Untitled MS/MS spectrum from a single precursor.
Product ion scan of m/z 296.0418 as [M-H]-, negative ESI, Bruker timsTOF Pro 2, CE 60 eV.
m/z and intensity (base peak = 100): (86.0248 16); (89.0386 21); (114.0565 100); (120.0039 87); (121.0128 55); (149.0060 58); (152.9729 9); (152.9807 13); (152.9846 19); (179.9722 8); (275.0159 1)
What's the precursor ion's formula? C13H14NO3S2-. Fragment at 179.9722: C8H4OS2-. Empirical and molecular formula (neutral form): C13H15NO3S2. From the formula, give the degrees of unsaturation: 7. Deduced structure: O=C(O)CN(C(=O)C1SCCc2sccc21)C1CC1.
